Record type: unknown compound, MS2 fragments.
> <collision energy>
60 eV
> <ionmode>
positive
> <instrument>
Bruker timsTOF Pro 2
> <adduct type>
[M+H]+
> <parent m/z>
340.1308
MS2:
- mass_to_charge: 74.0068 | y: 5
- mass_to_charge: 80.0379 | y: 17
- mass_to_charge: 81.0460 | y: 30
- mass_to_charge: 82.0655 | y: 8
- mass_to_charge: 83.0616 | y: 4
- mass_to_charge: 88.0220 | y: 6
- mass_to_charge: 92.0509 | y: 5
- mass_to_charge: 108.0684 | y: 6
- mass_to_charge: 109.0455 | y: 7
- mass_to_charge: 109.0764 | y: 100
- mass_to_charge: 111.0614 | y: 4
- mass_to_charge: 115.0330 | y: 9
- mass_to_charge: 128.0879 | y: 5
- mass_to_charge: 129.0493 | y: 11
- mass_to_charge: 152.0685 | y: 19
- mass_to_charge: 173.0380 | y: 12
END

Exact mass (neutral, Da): 339.1228. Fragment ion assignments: 173.0380 C6H9N2O2S+, 152.0685 C6H9F3N+, 128.0879 C7H11FN+, 109.0764 C6H9N2+, 108.0684 C6H8N2+, 88.0220 C3H6NS+, 82.0655 C5H8N+, 74.0068 C2H4NS+. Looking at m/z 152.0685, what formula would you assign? C6H9F3N+. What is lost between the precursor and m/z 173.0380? C7H12F3N. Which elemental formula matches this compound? C13H20F3N3O2S. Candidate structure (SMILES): CCn1cc(S(=O)(=O)N2CCC(C(F)(F)F)C2(C)C)nc1C.
